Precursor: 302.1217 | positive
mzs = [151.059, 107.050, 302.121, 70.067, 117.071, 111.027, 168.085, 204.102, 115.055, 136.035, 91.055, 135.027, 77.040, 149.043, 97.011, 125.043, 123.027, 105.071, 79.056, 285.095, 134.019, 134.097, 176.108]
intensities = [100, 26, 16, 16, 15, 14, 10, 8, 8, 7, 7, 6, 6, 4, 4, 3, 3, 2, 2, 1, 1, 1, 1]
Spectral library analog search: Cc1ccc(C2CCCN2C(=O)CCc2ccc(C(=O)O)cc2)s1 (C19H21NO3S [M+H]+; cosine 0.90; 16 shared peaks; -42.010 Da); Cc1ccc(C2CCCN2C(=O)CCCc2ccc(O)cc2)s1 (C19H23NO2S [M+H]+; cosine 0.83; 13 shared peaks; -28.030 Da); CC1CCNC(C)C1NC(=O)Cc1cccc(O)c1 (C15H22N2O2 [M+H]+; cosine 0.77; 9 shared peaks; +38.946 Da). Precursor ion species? [M+H]+. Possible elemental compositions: C17H19NO2S (+2.6 ppm), C9H15F4N5O2 (-5.9 ppm), C11H19ClF3N3O (-8.1 ppm); 36 CHNOPSFCl formulas within 10 ppm. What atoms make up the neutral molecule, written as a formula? C17H19NO2S. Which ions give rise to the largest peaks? 204.102 C12H14NO2+; 168.085 C9H14NS+; 151.059 C9H11S+; 136.035 C8H8S+; 111.027 C6H7S+; 107.050 C7H7O+; 91.055 C7H7+; 70.067 C4H8N+. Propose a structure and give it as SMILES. Cc1ccc(C2CCCN2C(=O)Cc2cccc(O)c2)s1. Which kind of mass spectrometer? Bruker timsTOF Pro 2. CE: 20/40/60 eV combined. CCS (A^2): 247.1.
